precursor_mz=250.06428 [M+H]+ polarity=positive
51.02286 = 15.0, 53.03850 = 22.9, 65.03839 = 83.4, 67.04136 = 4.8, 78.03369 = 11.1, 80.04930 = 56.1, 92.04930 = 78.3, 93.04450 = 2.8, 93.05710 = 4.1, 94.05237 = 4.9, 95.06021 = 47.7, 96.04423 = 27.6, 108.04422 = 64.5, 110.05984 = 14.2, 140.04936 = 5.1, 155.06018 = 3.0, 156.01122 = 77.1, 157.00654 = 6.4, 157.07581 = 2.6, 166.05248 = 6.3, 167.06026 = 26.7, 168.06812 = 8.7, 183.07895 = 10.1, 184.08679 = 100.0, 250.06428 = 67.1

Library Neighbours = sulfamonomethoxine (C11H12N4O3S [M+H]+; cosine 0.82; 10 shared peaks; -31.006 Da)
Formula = C11H11N3O2S
Fragments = 156.01122 C6H6NO2S+; 92.04930 C6H6N+; 80.04930 C5H6N+
Name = sulfapyridine
Smiles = Nc1ccc(S(=O)(=O)Nc2ccccn2)cc1
Instrument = Orbitrap ID-X, MSn scans merged into one pseudo-MS2
Collision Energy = stepped or merged NCE 20/30/40/60
